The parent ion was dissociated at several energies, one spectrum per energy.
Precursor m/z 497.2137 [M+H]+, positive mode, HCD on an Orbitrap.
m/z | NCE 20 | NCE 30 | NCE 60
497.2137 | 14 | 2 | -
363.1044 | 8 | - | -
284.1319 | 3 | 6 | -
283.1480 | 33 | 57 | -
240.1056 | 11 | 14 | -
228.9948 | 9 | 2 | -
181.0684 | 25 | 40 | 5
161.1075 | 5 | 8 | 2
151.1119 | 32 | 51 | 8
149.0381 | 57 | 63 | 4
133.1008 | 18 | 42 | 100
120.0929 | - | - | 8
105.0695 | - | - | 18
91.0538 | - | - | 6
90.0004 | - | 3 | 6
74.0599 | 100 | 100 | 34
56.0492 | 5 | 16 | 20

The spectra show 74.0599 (C3H8NO+) as the strongest signal at low energy, with 133.1008 (C10H13+) taking its place at high energy.
- What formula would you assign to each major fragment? 240.1056 C12H18NO2S+, 181.0684 C10H13OS+, 149.0381 C4H9N2O2S+, 133.1008 C10H13+, 74.0599 C3H8NO+, 56.0492 C3H6N+
- Anyone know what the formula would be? C24H36N2O5S2
- Structure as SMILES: Cc1cc(C)c(C)c(S(=O)(=O)NCCN(CCO)S(=O)(=O)c2c(C)c(C)cc(C)c2C)c1C
